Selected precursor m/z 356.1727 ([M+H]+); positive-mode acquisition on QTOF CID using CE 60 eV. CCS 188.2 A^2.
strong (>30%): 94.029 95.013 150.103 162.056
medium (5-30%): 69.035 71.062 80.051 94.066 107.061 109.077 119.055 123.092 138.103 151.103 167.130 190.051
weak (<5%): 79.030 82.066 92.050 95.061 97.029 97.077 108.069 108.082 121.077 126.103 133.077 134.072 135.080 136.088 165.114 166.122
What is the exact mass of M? 355.1644. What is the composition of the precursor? C18H22N5O3+. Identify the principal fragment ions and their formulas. 190.051 C10H8NO3+; 167.130 C8H15N4+; 162.056 C9H8NO2+; 150.103 C8H12N3+; 138.103 C7H12N3+; 107.061 C6H7N2+; 94.029 C5H4NO+; 69.035 C4H5O+. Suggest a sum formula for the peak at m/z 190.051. C10H8NO3+. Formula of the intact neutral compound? C18H21N5O3. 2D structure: C(NC(=O)Cc1nc(-c2ccco2)oc1C)c1cc(C)nc(N(C)C)n1.
